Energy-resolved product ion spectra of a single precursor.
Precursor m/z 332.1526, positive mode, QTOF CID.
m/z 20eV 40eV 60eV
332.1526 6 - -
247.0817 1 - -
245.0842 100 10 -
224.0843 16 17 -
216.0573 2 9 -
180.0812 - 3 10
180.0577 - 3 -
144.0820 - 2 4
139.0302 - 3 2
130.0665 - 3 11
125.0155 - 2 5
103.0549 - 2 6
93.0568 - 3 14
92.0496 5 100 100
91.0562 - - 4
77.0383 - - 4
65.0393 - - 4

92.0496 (C6H6N+) becomes the base peak at high energy, while 245.0842 (C14H14ClN2+) holds that role at low energy.
1. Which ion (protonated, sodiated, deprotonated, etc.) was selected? [M+H]+
2. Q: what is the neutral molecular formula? C18H22ClN3O
3. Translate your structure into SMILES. C(CNCc1cccnc1)(c1ccccc1Cl)N1CCOCC1
